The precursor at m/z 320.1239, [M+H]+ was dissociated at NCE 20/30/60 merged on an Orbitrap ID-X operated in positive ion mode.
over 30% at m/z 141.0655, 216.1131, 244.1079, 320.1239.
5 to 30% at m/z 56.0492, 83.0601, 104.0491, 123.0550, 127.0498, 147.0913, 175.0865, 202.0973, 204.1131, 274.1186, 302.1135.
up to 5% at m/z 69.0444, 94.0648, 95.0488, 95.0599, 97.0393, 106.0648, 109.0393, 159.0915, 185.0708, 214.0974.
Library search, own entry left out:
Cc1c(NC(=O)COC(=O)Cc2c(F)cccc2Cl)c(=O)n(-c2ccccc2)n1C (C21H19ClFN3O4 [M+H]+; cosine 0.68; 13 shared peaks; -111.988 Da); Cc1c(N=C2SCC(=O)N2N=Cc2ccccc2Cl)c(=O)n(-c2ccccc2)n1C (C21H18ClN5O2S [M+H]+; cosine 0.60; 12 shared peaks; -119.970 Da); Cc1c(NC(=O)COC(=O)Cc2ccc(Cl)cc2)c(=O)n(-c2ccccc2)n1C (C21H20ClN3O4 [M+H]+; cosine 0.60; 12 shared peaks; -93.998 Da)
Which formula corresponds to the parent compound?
C15H17N3O5
Which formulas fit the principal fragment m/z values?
274.1186 C14H16N3O3+, 244.1079 C13H14N3O2+, 216.1131 C12H14N3O+
Give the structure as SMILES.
C(OCC(=O)O)C(=O)Nc1c(C)n(C)n(-c2ccccc2)c1=O
